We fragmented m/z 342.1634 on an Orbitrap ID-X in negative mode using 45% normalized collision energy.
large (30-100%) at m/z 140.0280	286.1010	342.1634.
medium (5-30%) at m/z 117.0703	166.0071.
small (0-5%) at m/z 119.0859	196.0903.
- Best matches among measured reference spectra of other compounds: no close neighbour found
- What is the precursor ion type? [M-H]-
- Formula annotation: C19H25N3OS
- Peak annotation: 286.1010 C15H16N3OS-; 166.0071 C6H4N3OS-; 140.0280 C5H6N3S-
- Total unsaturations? 9
- Substructures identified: amide, thioether, benzene ring, pyrazole
- SMILES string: CCC(C(=O)Nc1c2c(nn1C(C)(C)C)CSC2)c1ccccc1
